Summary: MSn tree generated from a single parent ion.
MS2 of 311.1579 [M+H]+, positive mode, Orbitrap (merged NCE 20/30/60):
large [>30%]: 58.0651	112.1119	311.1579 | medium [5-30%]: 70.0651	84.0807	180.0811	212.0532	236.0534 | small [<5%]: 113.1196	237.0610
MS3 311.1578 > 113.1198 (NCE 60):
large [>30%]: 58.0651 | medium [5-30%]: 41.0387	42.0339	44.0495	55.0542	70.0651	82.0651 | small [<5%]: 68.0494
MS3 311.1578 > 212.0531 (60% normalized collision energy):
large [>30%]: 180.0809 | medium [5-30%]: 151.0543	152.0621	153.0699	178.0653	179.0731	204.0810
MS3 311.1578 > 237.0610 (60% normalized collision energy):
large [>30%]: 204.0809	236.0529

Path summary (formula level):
C19H23N2S+ -(C12H8NS)-> C7H15N+
C19H23N2S+ -(C6H13N)-> C13H10NS+
C19H23N2S+ -(C4H12N)-> C15H11NS+
Formula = C19H22N2S
Class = Organoheterocyclic compounds > Benzothiazines > Phenothiazines
Smiles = CN1CCCC(CN2c3ccccc3Sc3ccccc32)C1
Name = Pecazine
